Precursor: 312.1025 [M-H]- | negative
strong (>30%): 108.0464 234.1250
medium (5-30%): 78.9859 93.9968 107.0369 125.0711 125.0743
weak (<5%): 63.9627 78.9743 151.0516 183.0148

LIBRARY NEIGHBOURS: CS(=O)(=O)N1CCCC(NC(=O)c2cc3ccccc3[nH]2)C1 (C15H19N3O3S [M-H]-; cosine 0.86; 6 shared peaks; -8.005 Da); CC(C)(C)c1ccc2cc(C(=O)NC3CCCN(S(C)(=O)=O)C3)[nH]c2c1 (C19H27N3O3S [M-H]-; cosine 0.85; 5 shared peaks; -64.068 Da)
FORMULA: C13H19N3O4S
SMILES: Cn1cc(C(=O)NC2CCCN(S(C)(=O)=O)C2)ccc1=O
INSTRUMENT: Bruker timsTOF Pro 2
COLLISION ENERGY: 40 eV
CCS: 174.3
